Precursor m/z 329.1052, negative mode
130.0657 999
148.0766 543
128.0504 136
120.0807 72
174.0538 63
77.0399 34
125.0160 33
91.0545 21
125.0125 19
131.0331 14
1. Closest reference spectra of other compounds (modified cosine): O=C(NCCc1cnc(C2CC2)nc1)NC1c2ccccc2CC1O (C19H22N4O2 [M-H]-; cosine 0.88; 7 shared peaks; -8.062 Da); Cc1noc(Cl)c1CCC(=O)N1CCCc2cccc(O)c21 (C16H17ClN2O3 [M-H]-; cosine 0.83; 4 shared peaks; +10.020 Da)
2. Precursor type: [M-H]-
3. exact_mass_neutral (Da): 330.1135
4. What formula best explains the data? C18H19ClN2O2
5. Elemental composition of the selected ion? C18H18ClN2O2-
6. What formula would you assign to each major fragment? 148.0766 C9H10NO-, 130.0657 C9H8N-, 128.0504 C9H6N-
7. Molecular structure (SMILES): Cc1cc(CNC(=O)NC2c3ccccc3CC2O)ccc1Cl
8. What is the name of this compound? 1-[(4-chloro-3-methylphenyl)methyl]-3-(2-hydroxy-2,3-dihydro-1H-inden-1-yl)urea
9. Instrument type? Bruker timsTOF Pro 2
10. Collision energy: 40 eV
11. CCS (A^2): 181.0
